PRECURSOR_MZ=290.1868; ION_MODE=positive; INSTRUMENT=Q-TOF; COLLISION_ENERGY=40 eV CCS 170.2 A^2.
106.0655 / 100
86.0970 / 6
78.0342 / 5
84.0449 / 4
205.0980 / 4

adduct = [M+H]+
candidate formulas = C9H23N9S (-0.7 ppm), C16H23N3O2 (+1.7 ppm), C13H27N3O2S (-9.9 ppm); 9 CHNOPSFCl formulas within 10 ppm
formula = C16H23N3O2
fragments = 106.0655 C7H8N+, 86.0970 C5H12N+, 78.0342 C5H4N+
groups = amide, lactam, pyridine
smiles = CC(C)CN1CC(C(=O)NCCc2ccccn2)CC1=O
